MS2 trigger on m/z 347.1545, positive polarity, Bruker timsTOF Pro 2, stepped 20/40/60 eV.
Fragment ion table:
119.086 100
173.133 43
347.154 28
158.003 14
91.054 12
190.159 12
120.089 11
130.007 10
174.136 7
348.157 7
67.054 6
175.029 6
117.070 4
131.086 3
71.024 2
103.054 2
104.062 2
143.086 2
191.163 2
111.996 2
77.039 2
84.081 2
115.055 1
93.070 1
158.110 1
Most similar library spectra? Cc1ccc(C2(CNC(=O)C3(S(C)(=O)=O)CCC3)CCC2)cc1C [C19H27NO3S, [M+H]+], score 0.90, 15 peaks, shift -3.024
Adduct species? [M+H]+
Identify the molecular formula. C17H22N4O2S
The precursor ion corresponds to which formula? C17H23N4O2S+
Translate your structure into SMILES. C1CC(CNC(=O)CSc2n[nH]c(=O)[nH]2)(c2ccc(C)c(C)c2)C1
Assigned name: N-{[1-(3,4-dimethylphenyl)cyclobutyl]methyl}-2-[(5-oxo-4,5-dihydro-1H-1,2,4-triazol-3-yl)sulfanyl]acetamide
